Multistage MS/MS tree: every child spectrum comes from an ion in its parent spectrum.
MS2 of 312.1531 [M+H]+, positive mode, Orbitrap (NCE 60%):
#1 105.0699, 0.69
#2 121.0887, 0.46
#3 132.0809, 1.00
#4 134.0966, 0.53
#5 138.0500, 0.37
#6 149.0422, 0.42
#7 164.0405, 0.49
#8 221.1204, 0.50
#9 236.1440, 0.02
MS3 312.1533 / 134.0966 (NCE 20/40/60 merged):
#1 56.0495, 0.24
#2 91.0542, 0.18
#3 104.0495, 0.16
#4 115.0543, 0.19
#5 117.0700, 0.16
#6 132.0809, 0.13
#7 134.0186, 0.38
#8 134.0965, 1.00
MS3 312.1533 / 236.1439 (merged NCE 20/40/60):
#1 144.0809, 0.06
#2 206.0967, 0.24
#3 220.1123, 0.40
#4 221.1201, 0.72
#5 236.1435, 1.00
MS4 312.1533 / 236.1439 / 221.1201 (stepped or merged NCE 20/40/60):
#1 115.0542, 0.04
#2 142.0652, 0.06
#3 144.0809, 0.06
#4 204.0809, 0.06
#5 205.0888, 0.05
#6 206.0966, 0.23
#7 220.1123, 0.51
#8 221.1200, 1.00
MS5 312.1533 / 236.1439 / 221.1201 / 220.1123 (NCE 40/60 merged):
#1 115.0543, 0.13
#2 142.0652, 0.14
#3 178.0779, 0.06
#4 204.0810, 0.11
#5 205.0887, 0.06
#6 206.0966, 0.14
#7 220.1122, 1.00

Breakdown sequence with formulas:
C18H22N3S+, minus C9H10N2S gives C9H12N+
C18H22N3S+, minus CH4N2S gives C17H18N+, minus CH3 gives C16H15N+, minus H gives C16H14N+
1. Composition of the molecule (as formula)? C18H21N3S
2. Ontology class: Benzenoids > Benzene and substituted derivatives > Xylenes
3. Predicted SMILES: CCC1(c2ccccc2)NC(=S)N(c2ccc(C)c(C)c2)N1
